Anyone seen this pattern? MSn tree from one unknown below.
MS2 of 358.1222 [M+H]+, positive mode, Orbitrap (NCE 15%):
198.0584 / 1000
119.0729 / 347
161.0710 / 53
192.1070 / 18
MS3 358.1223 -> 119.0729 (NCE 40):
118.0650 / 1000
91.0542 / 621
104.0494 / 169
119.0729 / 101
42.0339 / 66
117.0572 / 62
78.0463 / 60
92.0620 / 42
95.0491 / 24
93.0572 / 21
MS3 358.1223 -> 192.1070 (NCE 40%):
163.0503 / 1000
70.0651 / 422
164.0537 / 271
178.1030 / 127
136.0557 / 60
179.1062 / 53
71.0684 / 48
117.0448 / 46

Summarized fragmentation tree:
C18H20N3O3S+ -(C10H11N2O3S)-> C8H9N+
Q: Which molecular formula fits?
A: C18H19N3O3S
Q: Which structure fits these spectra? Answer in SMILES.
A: CC(NC(=O)c1cccc(CC#N)c1)c1ccccc1NS(C)(=O)=O
